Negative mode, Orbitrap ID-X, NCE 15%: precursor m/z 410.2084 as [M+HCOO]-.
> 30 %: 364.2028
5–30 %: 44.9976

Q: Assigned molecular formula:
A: C22H27N3O2
Q: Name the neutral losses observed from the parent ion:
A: CH2O2 (formic acid from the adduct) to 364.2028
Q: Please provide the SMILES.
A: Cc1ccc2c(C(=O)N3CCCCCC3)cc(NC(=O)C3CCC3)cc2n1
Q: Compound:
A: N-[5-(AZEPANE-1-CARBONYL)-2-METHYLQUINOLIN-7-YL]CYCLOBUTANECARBOXAMIDE
